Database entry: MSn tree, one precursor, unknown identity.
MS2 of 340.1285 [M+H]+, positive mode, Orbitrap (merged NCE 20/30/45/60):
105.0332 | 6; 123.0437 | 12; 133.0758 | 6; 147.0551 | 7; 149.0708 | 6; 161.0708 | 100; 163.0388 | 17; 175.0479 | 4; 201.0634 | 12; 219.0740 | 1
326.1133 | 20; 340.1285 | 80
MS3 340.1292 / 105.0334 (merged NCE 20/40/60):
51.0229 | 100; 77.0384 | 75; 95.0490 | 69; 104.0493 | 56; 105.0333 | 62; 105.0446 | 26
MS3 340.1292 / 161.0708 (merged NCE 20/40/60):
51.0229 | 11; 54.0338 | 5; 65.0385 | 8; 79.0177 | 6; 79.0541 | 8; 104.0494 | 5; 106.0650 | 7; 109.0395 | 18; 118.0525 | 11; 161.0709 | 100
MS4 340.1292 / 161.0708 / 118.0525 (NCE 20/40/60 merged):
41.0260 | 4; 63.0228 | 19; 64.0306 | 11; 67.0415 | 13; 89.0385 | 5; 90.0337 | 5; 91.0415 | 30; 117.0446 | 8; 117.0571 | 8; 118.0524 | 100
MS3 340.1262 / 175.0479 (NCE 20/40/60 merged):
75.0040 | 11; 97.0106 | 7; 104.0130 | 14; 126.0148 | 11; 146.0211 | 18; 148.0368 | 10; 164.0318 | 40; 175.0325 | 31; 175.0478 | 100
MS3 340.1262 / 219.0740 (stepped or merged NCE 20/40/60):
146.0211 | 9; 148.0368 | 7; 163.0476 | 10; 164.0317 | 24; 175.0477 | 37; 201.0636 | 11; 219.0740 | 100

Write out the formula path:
C18H18N3O4+, minus C11H13N3O3 gives C7H5O+
C18H18N3O4+, minus C9H9NO3 gives C9H9N2O+, minus C2H3O gives C7H6N2+
Q: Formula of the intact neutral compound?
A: C18H17N3O4
Q: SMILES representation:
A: COC(=O)c1ccc(C(=O)NCc2ccc(-c3ccnn3C)o2)cc1
